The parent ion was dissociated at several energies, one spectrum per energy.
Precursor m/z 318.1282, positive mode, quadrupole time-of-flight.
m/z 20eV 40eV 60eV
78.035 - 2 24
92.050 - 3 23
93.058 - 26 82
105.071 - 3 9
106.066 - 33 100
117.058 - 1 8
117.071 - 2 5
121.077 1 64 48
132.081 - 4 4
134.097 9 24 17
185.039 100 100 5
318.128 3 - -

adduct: [M+H]+
fragments: 134.097 C9H12N+, 121.077 C7H9N2+, 106.066 C7H8N+, 93.058 C6H7N+, 92.050 C6H6N+, 78.035 C5H4N+
formula: C16H19N3O2S
smiles: O=S(=O)(NCCc1ccccn1)N1CCc2ccccc2C1
